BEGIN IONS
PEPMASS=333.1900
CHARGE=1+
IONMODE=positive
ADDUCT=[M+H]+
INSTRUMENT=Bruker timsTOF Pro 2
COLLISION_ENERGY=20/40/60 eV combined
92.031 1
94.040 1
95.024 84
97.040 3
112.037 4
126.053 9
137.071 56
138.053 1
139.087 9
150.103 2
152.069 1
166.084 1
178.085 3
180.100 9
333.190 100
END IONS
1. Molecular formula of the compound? C15H23F3N4O
2. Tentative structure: CC(C)n1ccc(C(=O)NCC2CCCN(CC(F)(F)F)C2)n1
